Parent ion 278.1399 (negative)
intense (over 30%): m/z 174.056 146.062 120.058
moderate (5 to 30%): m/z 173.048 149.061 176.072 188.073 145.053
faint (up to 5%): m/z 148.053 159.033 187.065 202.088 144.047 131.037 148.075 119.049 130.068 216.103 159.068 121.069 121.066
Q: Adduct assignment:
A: [M-H]-
Q: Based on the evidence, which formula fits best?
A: C15H21NO4
Q: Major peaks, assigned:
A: 174.056 C10H8NO2-, 173.048 C10H7NO2-, 149.061 C9H9O2-, 146.062 C9H8NO-, 120.058 C8H8O-
Q: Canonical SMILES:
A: CCCN(CC(=O)O)C(=O)c1cc(C)c(OC)c(C)c1
Q: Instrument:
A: Bruker timsTOF Pro 2
Q: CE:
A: 60 eV
Q: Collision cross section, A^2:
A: 174.2
